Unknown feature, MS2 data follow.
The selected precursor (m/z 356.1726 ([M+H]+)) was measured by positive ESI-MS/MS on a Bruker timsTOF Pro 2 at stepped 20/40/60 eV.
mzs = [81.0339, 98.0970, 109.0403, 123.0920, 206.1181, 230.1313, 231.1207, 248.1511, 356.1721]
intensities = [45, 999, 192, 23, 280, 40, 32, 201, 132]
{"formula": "C18H21N5O3", "groups": "amide, furan, pyrazole", "smiles": "Cn1cc(-c2nc(C3CCCCCN3C(=O)Cc3ccoc3)no2)cn1", "name": "2-(furan-3-yl)-1-{2-[5-(1-methyl-1H-pyrazol-4-yl)-1,2,4-oxadiazol-3-yl]azepan-1-yl}ethan-1-one"}
